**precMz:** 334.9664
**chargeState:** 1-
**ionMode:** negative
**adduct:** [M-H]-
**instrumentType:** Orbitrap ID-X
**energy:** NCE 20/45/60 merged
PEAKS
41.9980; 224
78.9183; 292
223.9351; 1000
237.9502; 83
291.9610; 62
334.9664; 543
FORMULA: C13H9BrN2O4
SMILES: O=C1CCC(N2C(=O)c3ccc(Br)cc3C2=O)C(=O)N1
